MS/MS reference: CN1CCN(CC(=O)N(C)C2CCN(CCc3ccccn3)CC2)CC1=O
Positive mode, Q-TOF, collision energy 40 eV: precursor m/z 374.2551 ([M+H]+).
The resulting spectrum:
- High [over 30%]: 127.0869 / 96.0809 / 99.0919
- Mid [5 to 30%]: 98.0965 / 125.0715 / 153.0661 / 281.1972 / 189.1384
- Low [up to 5%]: 169.1331 / 106.0650 / 70.0651
CCS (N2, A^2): 193.0
